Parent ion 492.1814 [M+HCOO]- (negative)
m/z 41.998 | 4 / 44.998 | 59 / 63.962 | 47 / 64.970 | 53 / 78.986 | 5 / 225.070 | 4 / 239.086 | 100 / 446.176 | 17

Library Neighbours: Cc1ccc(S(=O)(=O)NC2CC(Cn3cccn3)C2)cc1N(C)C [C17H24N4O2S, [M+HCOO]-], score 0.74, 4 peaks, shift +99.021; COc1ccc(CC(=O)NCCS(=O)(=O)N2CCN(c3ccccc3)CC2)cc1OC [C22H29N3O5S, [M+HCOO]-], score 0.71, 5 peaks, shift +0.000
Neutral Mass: 447.1828
Candidate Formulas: C21H35FNO2PS2 (+0.2 ppm), C18H25F4N7S (+0.8 ppm), C22H29N3O5S (+0.9 ppm); 84 CHNOPSFCl formulas within 5 ppm
Formula: C22H29N3O5S
Rdbe: 10
Smiles: COc1cccc(OC)c1C(=O)NCCS(=O)(=O)N1CCN(Cc2ccccc2)CC1
Instrument: Orbitrap ID-X, MSn scans merged into one pseudo-MS2
Collision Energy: stepped or merged NCE 15/20/40/60
